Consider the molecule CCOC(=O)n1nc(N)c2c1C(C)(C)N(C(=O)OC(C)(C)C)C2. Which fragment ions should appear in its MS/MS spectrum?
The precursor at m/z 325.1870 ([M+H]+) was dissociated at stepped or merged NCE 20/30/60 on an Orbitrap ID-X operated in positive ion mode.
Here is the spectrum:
- Major: 96.0552 [C4H6N3+], 124.0865 [C6H10N3+], 197.1029 [C8H13N4O2+], 269.1242 [C11H17N4O4+]
- Moderate: 58.0648 [C3H8N+], 136.0865 [C7H10N3+], 153.1130 [C7H13N4+], 225.1343 [C10H17N4O2+], 241.0928 [C9H13N4O4+], 325.1872 [C15H25N4O4+]
- Minor: 79.0287 [C4H3N2+], 181.1443 [C9H17N4+]
